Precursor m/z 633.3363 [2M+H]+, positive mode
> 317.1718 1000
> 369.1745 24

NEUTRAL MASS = 316.1648
FORMULA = C15H20N6O2
FRAGMENTS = 317.1718 C15H21N6O2+
INSTRUMENT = Bruker timsTOF Pro 2
COLLISION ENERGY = 20 eV
CCS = 240.4
